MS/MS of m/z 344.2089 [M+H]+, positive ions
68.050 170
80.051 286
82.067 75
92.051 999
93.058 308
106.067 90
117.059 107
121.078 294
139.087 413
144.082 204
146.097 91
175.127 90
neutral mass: 343.2008
formula: C18H25N5O2
fragments: 139.087 C7H11N2O+; 93.058 C6H7N+; 92.051 C6H6N+
smiles: Cc1noc(C)c1CNC(=O)NC1CCN(Cc2ccccn2)CC1
instrument: Bruker timsTOF Pro 2
collision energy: 60 eV
ccs: 181.9
